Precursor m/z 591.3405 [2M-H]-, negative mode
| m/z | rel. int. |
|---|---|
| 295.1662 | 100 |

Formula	C15H24N2O4
Fragments	295.1662 C15H23N2O4-
Instrument	Bruker timsTOF Pro 2
Collision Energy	20 eV
Ccs	233.0
